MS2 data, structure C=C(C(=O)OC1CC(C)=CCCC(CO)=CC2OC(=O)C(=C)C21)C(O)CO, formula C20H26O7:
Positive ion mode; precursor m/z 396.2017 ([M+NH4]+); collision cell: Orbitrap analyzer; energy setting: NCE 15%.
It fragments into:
* 115.039(53) = C5H7O3+
* 133.050(38) = C5H9O4+
* 143.086(63)
* 149.060(44)
* 157.101(47) = C12H13+
* 167.070(40)
* 171.117(39) = C13H15+
* 173.133(75) = C13H17+
* 183.117(412) = C14H15+
* 185.133(91) = C14H17+
* 187.076(59)
* 189.091(63) = C12H13O2+
* 199.112(40) = C14H15O+
* 201.128(409) = C14H17O+
* 211.112(140) = C15H15O+
* 217.123(73) = C14H17O2+
* 219.138(54) = C14H19O2+
* 229.123(999) = C15H17O2+
* 247.133(449) = C15H19O3+
* 379.176(60) = C20H27O7+
